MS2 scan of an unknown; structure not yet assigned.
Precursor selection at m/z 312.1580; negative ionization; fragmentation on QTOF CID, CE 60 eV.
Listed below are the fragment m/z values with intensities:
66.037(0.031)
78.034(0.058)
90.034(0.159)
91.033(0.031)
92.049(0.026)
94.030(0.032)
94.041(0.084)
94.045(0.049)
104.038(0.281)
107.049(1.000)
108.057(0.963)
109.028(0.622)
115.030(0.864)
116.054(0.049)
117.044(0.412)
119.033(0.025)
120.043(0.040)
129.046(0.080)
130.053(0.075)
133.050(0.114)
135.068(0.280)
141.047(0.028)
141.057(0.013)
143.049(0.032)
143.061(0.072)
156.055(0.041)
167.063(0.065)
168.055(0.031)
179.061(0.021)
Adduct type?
[M-H]-
Monoisotopic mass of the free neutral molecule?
313.1651
Give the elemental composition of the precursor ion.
C15H18N7O-
What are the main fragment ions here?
117.044 C7H5N2-, 115.030 C7H3N2-, 108.057 C5H6N3-
m/z 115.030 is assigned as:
C7H3N2-
Lost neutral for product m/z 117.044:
C8H13N5O
Which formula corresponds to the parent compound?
C15H19N7O
RDBE:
10
functional_groups:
methoxy; tertiary amine; benzene ring; pyrrolidine
Output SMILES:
COC1CN(Cc2ccc3c(c2)nnn3C)CC1c1c[nH]nn1
